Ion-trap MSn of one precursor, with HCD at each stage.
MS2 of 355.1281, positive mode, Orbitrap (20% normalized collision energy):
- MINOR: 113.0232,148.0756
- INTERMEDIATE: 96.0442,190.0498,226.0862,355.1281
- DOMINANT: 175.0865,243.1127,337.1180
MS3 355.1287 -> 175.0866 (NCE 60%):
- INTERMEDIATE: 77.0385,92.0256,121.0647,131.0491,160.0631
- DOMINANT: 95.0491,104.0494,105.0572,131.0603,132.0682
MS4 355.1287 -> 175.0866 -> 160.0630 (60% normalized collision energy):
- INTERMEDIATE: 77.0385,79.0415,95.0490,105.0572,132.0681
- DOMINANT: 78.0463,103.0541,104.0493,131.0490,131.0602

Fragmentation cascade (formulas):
C19H19N2O5+ -(C9H8O4)-> C10H11N2O+ -(CH3)-> C9H8N2O+
Question: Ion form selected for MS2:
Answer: [M+H]+
Question: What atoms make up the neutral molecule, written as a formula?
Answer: C19H18N2O5
Question: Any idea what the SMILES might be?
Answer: COc1ccc(C2=NN(C(=O)C3CC3C(=O)O)C(c3ccco3)C2)cc1
